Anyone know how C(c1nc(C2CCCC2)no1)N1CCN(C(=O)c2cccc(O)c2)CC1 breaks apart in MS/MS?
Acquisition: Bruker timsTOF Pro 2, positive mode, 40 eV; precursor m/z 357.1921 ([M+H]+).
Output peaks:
mz,intensity
93.034,7
121.029,100
164.072,15
190.087,5
219.113,43
Collision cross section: 195.2
